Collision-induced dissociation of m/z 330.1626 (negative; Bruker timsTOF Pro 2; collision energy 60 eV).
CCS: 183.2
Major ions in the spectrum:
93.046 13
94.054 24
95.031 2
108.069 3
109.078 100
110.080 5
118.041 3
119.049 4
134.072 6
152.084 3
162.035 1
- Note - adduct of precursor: [M-H]-
- Elemental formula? C18H22FN3O2
- Canonical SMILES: CC(C)c1nc(C(=O)NC2(c3ccc(F)cc3)CCOCC2)c[nH]1
